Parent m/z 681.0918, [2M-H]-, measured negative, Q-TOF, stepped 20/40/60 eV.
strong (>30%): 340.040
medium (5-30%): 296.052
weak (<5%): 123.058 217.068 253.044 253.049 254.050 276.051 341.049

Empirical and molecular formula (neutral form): C13H12FN3O5S. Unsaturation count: 9. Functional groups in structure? carboxylic acid, amide, aniline nitrogen, sulfonamide, benzene ring, aryl fluoride. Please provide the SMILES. Cn1cc(S(=O)(=O)Nc2ccc(C(=O)O)c(F)c2)cc1C(N)=O.
